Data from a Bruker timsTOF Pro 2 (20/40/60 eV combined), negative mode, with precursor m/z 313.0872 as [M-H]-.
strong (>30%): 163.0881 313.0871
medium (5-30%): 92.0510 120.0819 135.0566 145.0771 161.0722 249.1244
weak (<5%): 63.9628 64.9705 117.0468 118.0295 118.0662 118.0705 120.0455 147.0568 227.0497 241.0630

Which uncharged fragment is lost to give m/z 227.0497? C4H6O2. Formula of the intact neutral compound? C13H18N2O5S. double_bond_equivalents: 6. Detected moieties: ester; amide; methoxy; sulfonamide; benzene ring. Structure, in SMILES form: CCNS(=O)(=O)c1ccc(C(=O)NCCC(=O)OC)cc1.
